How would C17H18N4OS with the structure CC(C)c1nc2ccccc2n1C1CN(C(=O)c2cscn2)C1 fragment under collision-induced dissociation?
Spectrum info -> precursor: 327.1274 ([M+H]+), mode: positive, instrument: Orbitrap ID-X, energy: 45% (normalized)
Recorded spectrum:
- > 30 %: 111.9855
- 5–30 %: 167.0285, 187.1236
- ≤ 5 %: 98.0064, 327.1273
